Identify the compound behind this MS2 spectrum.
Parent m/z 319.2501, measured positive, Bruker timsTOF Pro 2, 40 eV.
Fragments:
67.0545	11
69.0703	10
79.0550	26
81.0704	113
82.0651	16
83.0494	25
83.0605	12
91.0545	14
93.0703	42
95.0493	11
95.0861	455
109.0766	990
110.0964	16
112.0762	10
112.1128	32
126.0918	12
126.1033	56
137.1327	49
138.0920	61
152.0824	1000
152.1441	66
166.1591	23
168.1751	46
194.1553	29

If [M+H]+ is correct, the neutral compound is 319.2501 - 1.0073 = 318.2428 Da.
8 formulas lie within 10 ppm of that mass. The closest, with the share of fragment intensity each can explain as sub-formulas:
C15H31FN4O2 -0.9 ppm, 31%
C18H30N4O +2.7 ppm, 100%
C11H27FN10 +7.6 ppm, 63%
Fragment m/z 194.1553 (C12H20NO+) is derivable from C18H30N4O only; C11H27FN10 lacks the atoms for it.
Most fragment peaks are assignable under C18H30N4O, so it is kept (+2.7 ppm, RDBE 6).
My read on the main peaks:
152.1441 C10H18N+, loss of C8H13N3O
152.0824 C7H10N3O+, loss of C11H21N
138.0920 C8H12NO+, loss of C10H19N3
126.1033 C6H12N3+, loss of C12H19NO
109.0766 C6H9N2+, loss of C12H22N2O
95.0861 C7H11+, loss of C11H20N4O
81.0704 C6H9+, loss of C12H22N4O
Structural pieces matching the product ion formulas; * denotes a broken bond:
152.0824 *C(=O)NCCc1cnn(C)c1
126.1033 *NCCc1cnn(C)c1
109.0766 *CCc1cnn(C)c1
95.0861 *CC1(*)CCCCC1
We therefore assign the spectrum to CC(C)C1N(C(=O)NCCc2cnn(C)c2)CC12CCCCC2, a compound of formula C18H30N4O.
